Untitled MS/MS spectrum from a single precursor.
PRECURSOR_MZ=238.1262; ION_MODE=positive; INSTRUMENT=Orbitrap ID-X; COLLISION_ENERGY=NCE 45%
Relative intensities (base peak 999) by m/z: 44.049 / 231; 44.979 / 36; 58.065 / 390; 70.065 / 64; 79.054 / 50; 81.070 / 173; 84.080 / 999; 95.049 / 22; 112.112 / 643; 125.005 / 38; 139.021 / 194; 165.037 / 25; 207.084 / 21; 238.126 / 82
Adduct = [M+H]+
Formula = C13H19NOS
Smiles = CN1CCCC1CCSc1ccc(O)cc1
